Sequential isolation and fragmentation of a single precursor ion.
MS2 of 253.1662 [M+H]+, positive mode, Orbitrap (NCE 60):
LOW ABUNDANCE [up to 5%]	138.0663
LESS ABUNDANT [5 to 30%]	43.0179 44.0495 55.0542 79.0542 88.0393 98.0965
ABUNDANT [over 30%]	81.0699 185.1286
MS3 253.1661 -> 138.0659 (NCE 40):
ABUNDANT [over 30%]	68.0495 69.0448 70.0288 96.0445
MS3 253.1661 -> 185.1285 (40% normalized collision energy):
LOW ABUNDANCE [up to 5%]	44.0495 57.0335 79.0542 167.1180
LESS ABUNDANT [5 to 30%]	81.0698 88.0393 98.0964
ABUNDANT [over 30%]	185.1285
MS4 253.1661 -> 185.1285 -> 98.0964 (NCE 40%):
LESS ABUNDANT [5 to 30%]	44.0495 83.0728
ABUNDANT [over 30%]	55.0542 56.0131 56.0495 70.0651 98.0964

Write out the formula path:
C12H21N4O2+ -(C6H13NO)-> C6H8N3O+
C12H21N4O2+ -(C3H4N2)-> C9H17N2O2+ -(C3H5NO2)-> C6H12N+
{"formula": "C12H20N4O2", "smiles": "O=C(NCCn1ccnc1)N1CCCC(CO)C1"}
